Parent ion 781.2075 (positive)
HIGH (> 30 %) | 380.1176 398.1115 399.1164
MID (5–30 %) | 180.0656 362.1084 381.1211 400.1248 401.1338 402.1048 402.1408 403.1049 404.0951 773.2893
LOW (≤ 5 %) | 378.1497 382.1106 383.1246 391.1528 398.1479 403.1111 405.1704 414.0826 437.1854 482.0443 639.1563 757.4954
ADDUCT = [2M+Na]+
FORMULA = C18H21NO6S
SMILES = COc1cc(C(=O)O)cc(NS(=O)(=O)c2ccc(C(C)C)cc2)c1OC
INSTRUMENT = Bruker timsTOF Pro 2
COLLISION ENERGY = 20 eV
CCS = 269.1
